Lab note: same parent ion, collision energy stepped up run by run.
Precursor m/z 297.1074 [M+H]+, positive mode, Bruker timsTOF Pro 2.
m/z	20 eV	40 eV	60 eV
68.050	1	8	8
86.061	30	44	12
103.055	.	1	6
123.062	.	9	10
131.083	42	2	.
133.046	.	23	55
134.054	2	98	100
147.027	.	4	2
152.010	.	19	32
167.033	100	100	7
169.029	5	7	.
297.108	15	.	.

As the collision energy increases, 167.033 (C9H8FS+) gives way to 134.054 (C9H7F+) as the dominant ion.
Main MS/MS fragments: 167.033 C9H8FS+, 134.054 C9H7F+, 133.046 C9H6F+, 131.083 C5H11N2O2+, 86.061 C4H8NO+
Formula: C14H17FN2O2S
Proper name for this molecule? N-(8-fluoro-3,4-dihydro-2H-1-benzothiopyran-4-yl)-4-hydroxypyrrolidine-2-carboxamide
Suggested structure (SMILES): O=C(NC1CCSc2c(F)cccc21)C1CC(O)CN1
